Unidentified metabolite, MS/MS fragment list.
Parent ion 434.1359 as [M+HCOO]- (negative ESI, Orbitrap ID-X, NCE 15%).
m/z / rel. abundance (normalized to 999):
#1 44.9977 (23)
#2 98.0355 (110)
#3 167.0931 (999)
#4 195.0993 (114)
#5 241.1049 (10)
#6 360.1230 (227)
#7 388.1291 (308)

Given [M+HCOO]-, one obtains M = 434.1359 - 44.9982 = 389.1377 Da.
Exam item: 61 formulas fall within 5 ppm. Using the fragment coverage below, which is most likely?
C14H20F5N3O4 +0.8 ppm, 100%
C12H17F2N9O4 +1.4 ppm, 100%
C14H23N5O6S +2.0 ppm, 100%
C17H20ClN7O2 +2.6 ppm, 100%
C15H16F5N7 -2.7 ppm, 100%
Fragment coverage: C17H20ClN7O2 equals C15H16F5N7. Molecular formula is C17H20ClN7O2 (+2.6 ppm, RDBE 11).
Fragments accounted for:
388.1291 C17H19ClN7O2-, loss of formic acid from the adduct (CH2O2)
195.0993 C7H11N6O-, loss of C11H10ClNO3
167.0931 C7H11N4O-, loss of C11H10ClN3O3
Identified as O=C(Cn1cnnn1)N1CCN(C(=O)NC2CCc3c(Cl)cccc32)CC1 (molecular formula C17H20ClN7O2).
